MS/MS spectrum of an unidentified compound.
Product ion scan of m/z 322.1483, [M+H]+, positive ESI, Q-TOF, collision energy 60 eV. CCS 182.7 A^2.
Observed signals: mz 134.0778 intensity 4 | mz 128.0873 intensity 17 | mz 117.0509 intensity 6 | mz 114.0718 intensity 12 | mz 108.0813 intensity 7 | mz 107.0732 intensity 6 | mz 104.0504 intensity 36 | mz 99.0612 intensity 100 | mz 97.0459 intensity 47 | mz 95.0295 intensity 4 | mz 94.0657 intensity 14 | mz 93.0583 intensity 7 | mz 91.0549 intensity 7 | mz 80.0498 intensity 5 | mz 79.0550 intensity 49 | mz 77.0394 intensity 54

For [M+H]+ the neutral molecule weighs 322.1483 - 1.0073 = 321.1410.
Mass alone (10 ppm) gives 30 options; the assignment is C15H17F2N5O, error +2.8 ppm, RDBE 9.
Top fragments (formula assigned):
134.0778 C6H10F2N+, loss of C9H8N4O
128.0873 C7H11FN+, loss of C8H7FN4O
117.0509 C6H7F2+, loss of C9H11N5O
114.0718 C6H9FN+, loss of C9H9FN4O
108.0813 C7H10N+, loss of C8H8F2N4O
99.0612 C6H8F+, loss of C9H10FN5O
95.0295 C6H4F+, loss of C9H14FN5O
94.0657 C6H8N+, loss of C9H10F2N4O
80.0498 C5H6N+, loss of C10H12F2N4O
Bond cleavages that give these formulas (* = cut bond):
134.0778 *NC1CCC(F)(F)CC1
117.0509 *C1CCC(F)(F)CC1
Best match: O=C(Cn1nnc(-c2ccccc2)n1)NC1CCC(F)(F)CC1 [C15H17F2N5O]
